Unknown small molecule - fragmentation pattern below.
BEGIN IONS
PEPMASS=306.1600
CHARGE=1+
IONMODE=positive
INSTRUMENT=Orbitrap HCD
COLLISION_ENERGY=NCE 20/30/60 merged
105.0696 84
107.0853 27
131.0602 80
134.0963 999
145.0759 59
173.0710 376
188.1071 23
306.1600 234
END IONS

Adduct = [M+H]+
Formula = C19H19N3O
Smiles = Cc1cccc(N2CC(c3nc4ccccc4[nH]3)CC2=O)c1C
